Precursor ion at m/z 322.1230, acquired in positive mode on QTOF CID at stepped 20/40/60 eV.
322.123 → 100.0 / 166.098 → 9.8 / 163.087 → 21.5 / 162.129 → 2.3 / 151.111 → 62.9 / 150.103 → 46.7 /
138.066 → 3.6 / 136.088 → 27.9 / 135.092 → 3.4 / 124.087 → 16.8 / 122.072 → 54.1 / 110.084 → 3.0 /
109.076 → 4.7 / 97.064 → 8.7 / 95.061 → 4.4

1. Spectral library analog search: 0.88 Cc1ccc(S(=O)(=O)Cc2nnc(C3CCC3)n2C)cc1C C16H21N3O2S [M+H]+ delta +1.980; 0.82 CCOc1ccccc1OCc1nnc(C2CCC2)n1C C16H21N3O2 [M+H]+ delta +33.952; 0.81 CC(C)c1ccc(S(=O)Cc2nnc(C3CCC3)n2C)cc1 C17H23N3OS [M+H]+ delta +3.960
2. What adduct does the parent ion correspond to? [M+H]+
3. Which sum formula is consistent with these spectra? C15H19N3O3S
4. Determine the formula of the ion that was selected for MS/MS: C15H20N3O3S+
5. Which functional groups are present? sulfone, methoxy, benzene ring
6. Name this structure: 3-cyclobutyl-5-[(3-methoxybenzenesulfonyl)methyl]-4-methyl-4H-1,2,4-triazole
7. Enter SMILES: COc1cccc(S(=O)(=O)Cc2nnc(C3CCC3)n2C)c1
